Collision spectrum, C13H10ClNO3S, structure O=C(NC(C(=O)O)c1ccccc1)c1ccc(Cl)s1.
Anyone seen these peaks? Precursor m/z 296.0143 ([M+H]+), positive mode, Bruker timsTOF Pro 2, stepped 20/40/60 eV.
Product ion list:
strong (>30%): 144.952
medium (5-30%): 72.984 79.054 106.065 116.957 135.045 250.008
CCS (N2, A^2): 162.2
